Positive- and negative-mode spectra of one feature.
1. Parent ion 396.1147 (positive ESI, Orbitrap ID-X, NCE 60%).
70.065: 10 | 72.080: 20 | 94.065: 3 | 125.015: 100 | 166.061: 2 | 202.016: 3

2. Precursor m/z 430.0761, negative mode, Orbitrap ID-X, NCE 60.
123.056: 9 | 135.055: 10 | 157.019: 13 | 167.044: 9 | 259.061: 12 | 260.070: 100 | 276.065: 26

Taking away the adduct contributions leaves 395.1074 from 396.1147 as [M+H]+; 395.1067 from 430.0761 as [M+Cl]-.
{"formula": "C18H22ClN3O3S", "fragments": "from the [M+H]+ precursor, 125.015 C7H6Cl+, 94.065 C6H8N+, 72.080 C4H10N+, 70.065 C4H8N+", "name": "N-[(2-CHLOROPHENYL)METHYL]-3,5-DIMETHYL-4-(PYRROLIDINE-1-SULFONYL)-1H-PYRROLE-2-CARBOXAMIDE", "smiles": "Cc1[nH]c(C(=O)NCc2ccccc2Cl)c(C)c1S(=O)(=O)N1CCCC1"}
